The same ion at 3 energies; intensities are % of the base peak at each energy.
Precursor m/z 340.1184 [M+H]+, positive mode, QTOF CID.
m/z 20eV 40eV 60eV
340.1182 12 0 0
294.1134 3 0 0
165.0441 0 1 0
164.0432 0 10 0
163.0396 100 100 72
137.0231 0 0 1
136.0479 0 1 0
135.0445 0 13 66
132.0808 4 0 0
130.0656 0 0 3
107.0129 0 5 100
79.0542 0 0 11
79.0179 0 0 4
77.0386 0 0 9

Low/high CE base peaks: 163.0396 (C9H7O3+) / 107.0129 (C6H3O2+).
{"fragments": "163.0396 C9H7O3+; 135.0445 C8H7O2+; 107.0129 C6H3O2+; 79.0542 C6H7+", "formula": "C19H17NO5", "smiles": "O1CCOc2cc(C(=O)N3Cc4ccccc4C(C(=O)O)C3)ccc21"}
